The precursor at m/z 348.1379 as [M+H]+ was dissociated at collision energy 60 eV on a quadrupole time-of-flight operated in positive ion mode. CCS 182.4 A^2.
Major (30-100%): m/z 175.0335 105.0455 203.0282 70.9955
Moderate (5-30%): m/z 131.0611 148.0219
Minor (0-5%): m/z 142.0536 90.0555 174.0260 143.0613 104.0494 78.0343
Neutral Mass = 347.1304
Precursor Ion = C17H22N3O3S+
Fragments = 203.0282 C10H7N2OS+, 175.0335 C9H7N2S+, 90.0555 C3H8NO2+
Formula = C17H21N3O3S
Rdbe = 9
Groups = ester; amide; methoxy; pyridine; thiazole
Name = methyl 2-[N-(butan-2-yl)-2-[2-(pyridin-3-yl)-1,3-thiazol-4-yl]acetamido]acetate
Smiles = c1(CC(=O)N(CC(=O)OC)C(C)CC)csc(-c2cccnc2)n1
